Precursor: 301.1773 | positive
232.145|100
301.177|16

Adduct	[M+H]+
Candidate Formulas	C15H20N6O (+0.5 ppm), C11H25FN2O6 (+1.2 ppm), C12H21FN6O2 (-3.3 ppm); 10 CHNOPSFCl formulas within 5 ppm
Formula	C15H20N6O
Fragments	232.145 C13H18N3O+
Smiles	O=C(CCCn1cncn1)N1CCn2nc(C3CC3)cc2C1
Instrument	Orbitrap ID-X
Collision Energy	15% (normalized)
